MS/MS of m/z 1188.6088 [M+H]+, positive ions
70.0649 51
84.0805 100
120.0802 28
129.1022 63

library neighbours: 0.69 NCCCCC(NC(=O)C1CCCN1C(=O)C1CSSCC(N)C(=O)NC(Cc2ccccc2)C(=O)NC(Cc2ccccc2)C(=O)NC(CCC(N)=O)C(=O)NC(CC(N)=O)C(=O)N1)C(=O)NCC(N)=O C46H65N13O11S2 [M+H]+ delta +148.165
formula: C54H85N13O15S
fragments: 129.1022 C6H13N2O+, 120.0802 C8H10N+, 70.0649 C4H8N+
smiles: CCC(C)C(NC(=O)C(Cc1ccccc1)NC(=O)C(C)NC(=O)C(CC(=O)O)NC(=O)C(CCCCN)NC(=O)C(CO)NC(=O)C1CCCN1C(=O)C1CCC(=O)N1)C(=O)NCC(=O)NC(CC(C)C)C(=O)NC(CCSC)C(N)=O
name: Eledoisin
instrument: Orbitrap ID-X
collision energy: stepped or merged NCE 20/30/60
